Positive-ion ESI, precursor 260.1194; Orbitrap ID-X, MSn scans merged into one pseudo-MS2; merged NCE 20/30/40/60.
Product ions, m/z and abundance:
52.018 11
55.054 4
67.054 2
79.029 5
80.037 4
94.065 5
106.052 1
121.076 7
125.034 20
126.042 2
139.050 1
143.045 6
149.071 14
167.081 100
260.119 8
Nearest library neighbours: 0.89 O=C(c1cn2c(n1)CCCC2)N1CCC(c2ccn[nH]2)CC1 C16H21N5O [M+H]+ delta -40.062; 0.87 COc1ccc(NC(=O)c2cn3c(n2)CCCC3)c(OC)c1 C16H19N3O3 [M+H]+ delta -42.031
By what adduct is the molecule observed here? [M+H]+
What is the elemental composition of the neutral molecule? C14H14FN3O
Does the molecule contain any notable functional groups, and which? amide, benzene ring, imidazole, aryl fluoride
Proposed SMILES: O=C(Nc1ccccc1F)c1cn2c(n1)CCCC2
